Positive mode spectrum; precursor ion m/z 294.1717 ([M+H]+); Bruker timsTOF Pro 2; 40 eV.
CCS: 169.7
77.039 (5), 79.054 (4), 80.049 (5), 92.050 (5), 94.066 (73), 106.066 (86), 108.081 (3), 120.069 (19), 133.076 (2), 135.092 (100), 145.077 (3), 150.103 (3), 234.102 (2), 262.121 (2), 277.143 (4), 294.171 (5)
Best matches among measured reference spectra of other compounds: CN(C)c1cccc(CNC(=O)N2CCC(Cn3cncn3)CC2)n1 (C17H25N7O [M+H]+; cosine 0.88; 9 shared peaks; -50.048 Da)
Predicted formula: C17H19N5
Assign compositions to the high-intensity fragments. 135.092 C8H11N2+, 106.066 C7H8N+, 94.066 C6H8N+
What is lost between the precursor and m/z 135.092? C9H9N3
Proposed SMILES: Cc1ccc2ncnc(NCc3cccc(N(C)C)n3)c2c1
